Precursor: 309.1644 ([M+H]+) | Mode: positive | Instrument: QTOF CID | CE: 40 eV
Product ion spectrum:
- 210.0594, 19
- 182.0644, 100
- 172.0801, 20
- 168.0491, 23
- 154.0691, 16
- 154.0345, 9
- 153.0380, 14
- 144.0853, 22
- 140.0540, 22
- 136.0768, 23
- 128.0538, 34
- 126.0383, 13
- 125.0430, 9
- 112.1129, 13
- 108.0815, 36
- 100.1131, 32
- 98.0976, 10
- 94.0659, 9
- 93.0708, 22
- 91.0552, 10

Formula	C16H24N2O2S
Smiles	CC1CCN(C(=O)CSCc2noc3c2CCCC3)CC1
